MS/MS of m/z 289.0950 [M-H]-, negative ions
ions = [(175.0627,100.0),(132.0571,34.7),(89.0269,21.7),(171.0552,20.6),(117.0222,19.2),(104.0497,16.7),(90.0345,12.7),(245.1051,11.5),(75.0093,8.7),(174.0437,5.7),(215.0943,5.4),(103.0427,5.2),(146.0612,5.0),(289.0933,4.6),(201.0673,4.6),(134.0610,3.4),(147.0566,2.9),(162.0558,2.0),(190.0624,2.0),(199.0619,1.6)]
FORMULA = C13H14N4O4
SMILES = Cn1nnc2cc(C(=O)NC3CCOC3C(=O)O)ccc21
INSTRUMENT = Bruker timsTOF Pro 2
COLLISION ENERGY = 40 eV
